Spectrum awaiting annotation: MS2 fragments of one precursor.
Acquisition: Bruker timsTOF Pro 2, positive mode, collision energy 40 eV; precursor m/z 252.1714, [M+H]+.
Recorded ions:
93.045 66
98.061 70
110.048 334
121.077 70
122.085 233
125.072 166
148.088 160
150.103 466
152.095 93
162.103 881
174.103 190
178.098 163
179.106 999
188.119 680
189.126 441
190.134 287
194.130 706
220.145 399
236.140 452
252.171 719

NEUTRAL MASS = 251.1634
FRAGMENTS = 236.140 C12H18N3O2+; 220.145 C12H18N3O+; 194.130 C10H16N3O+; 190.134 C11H16N3+; 188.119 C11H14N3+; 162.103 C9H12N3+; 150.103 C8H12N3+; 122.085 C7H10N2+
FORMULA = C13H21N3O2
GROUPS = methoxy, aniline nitrogen, pyrrolidine, pyrimidine
SMILES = COC1CN(c2ccnc(C(C)C)n2)CC1OC
